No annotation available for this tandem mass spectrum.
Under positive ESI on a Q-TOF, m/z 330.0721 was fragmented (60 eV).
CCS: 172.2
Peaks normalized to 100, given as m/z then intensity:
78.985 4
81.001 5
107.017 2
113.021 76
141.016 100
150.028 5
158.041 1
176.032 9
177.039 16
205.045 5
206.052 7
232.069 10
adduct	[M+H]+
neutral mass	329.0646
formula	C13H13F2N3O3S
rdbe	8
smiles	CS(=O)(=O)CCn1ccc(NC(=O)c2ccc(F)c(F)c2)n1
